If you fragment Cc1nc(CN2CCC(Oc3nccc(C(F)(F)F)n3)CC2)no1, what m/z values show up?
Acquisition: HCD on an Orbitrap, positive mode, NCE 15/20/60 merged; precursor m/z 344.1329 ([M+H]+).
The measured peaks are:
big peaks: 180.1131 [C9H14N3O+], 96.0805 [C6H10N+]. mid-size peaks: 344.1323 [C14H17F3N5O2+], 84.0804 [C5H10N+], 55.0540 [C4H7+]. small peaks: 260.1007 [C11H13F3N3O+], 217.0584 [C9H8F3N2O+], 177.0269 [C6H4F3N2O+], 165.0269 [C5H4F3N2O+], 138.1024 [C7H12N3+], 84.0553 [C3H6N3+], 44.0493 [C2H6N+], 42.0337 [C2H4N+].
